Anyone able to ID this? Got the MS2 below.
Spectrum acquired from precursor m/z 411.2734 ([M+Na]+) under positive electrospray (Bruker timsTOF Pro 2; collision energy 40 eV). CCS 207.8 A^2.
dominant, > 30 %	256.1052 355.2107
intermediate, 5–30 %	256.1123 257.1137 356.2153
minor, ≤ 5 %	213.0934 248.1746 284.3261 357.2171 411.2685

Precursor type [M+Na]+; M(neutral) = 411.2734 - 22.9892 = 388.2842 Da.
Within 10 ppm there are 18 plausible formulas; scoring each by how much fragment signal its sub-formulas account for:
C22H36N4O2 +0.9 ppm, 87%
C12H34F2N10O2 +1.9 ppm, 68%
C17H37ClN8 +3.1 ppm, 85%
C20H41N2O3P -3.3 ppm, 71%
C21H41ClN2O2 -3.8 ppm, 74%
Best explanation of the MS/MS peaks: C22H36N4O2 (+0.9 ppm, RDBE 7).
The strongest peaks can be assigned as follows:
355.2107 C18H28N4NaO2+, loss of butene (C4H8)
256.1052 C12H15N3NaO2+, loss of C10H21N
248.1746 C14H22N3O+, loss of C8H14NNaO
Record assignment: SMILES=CC(C)(C)Oc1cccc(CN2CCC(NC(=O)NC3CCCCC3)CC2)n1; formula=C22H36N4O2
